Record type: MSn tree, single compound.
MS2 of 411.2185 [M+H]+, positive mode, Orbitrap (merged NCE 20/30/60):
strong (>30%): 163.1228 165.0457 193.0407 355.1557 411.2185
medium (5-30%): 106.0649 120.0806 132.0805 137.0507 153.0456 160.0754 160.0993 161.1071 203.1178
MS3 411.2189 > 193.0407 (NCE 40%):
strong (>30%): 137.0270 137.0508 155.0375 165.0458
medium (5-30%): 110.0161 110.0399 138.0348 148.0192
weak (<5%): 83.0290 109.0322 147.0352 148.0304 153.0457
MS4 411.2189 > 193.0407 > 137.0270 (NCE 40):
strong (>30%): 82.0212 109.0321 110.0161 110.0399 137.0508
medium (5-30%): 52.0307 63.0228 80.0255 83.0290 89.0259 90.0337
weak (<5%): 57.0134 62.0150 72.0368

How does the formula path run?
C23H28FN4O2+ -(C14H22N2)-> C9H6FN2O2+
Neutral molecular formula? C23H27FN4O2. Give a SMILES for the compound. CC(C)(C)n1c(=O)c2ccc(F)cc2n1CC(=O)N1CCN(c2ccccc2)CC1. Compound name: 2-TERT-BUTYL-6-FLUORO-1-[2-OXO-2-(4-PHENYLPIPERAZIN-1-YL)ETHYL]-2,3-DIHYDRO-1H-INDAZOL-3-ONE.
